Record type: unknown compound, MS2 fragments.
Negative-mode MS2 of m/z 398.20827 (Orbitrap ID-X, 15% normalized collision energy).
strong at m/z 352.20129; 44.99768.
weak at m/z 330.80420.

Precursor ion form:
[M+HCOO]-
Give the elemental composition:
C21H27N3O2
Which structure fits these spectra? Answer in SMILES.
N(C(=O)C1CCCCC1)c1ccc2nc(N3CCOCC3)cc(C)c2c1
